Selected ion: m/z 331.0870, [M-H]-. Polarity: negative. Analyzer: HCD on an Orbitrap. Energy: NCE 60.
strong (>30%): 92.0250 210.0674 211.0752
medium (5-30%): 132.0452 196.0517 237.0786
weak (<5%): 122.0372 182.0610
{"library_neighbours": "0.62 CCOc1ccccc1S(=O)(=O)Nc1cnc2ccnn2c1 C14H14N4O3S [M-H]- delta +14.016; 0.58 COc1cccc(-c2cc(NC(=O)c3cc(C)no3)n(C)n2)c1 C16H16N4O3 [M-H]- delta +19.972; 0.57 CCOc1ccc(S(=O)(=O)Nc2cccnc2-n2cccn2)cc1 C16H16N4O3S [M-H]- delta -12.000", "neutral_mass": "332.0943", "formula": "C15H16N4O3S", "precursor_ion": "C15H15N4O3S-", "rdbe": "10", "smiles": "CCOc1ccc(S(=O)(=O)Nc2cnc3ccnn3c2)cc1C"}
